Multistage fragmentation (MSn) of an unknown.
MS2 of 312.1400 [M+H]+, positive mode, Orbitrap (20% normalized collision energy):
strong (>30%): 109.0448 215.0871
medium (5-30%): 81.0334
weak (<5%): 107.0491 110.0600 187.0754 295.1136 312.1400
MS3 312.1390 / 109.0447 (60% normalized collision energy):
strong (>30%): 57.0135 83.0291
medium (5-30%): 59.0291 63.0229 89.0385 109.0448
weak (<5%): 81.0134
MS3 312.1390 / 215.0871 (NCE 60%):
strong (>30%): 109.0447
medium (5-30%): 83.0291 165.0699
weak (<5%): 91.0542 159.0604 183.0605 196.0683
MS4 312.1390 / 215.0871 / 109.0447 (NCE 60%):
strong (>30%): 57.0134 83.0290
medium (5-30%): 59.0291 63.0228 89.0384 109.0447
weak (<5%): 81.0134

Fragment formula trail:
C19H19FNO2+, minus C12H13NO2 gives C7H6F+
C19H19FNO2+, minus C5H7NO gives C14H12FO+, minus C7H6O gives C7H6F+
Q: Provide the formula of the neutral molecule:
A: C19H18FNO2
Q: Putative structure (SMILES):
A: Fc1ccc(COc2ccccc2CNCc2ccco2)cc1
